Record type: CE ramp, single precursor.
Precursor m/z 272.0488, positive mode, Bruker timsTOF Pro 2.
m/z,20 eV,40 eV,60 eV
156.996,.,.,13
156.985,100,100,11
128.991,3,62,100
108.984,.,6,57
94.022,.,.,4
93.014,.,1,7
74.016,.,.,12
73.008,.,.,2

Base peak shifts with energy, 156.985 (C7H3ClFO+) first, then 128.991 (C6H3ClF+) at the top of the ramp.
Adduct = [M+H]+
Fragments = 156.985 C7H3ClFO+, 128.991 C6H3ClF+, 108.984 C6H2Cl+, 74.016 C6H2+
Formula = C12H11ClFNO3
Smiles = O=C(O)CN(C(=O)c1cccc(F)c1Cl)C1CC1
